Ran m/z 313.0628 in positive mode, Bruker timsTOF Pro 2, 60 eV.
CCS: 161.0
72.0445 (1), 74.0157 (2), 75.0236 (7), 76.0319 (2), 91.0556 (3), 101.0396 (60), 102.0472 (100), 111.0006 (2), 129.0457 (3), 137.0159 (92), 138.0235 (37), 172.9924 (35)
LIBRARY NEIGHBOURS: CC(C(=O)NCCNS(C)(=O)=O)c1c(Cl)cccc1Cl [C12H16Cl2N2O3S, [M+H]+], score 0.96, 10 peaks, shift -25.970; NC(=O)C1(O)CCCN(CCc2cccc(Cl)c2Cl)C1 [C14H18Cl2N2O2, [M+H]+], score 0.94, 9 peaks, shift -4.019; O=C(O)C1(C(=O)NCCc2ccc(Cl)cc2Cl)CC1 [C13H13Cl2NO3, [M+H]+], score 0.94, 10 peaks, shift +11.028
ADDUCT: [M+H]+
NEUTRAL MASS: 312.0545
CANDIDATE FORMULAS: C10H17ClN2O5S (+2.7 ppm), C13H14Cl2N4O (+3.4 ppm), C7H16Cl2F2N4O3 (-3.9 ppm), C7H15ClF2N2O7 (+6.2 ppm), C12H18Cl2O5 (+7.7 ppm); 79 CHNOPSFCl formulas within 10 ppm
FORMULA: C13H14Cl2N4O
SMILES: CC(NC(=O)CCn1cncn1)c1ccc(Cl)c(Cl)c1
NAME: N-[1-(3,4-dichlorophenyl)ethyl]-3-(1H-1,2,4-triazol-1-yl)propanamide
